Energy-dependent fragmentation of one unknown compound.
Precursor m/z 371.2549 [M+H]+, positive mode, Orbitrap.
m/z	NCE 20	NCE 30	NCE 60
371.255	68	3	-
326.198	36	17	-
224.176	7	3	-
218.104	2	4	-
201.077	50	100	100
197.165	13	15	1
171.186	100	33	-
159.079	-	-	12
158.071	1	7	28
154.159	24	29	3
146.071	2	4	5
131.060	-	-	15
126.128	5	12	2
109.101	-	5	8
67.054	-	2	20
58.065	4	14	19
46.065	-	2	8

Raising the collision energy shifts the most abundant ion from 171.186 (C10H23N2+) to 201.077 (C10H9N4O+).
Formula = C20H30N6O
Smiles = CN(C)C(CNC(=O)NCc1ccc(-n2ccnc2)nc1)C1CCCCC1
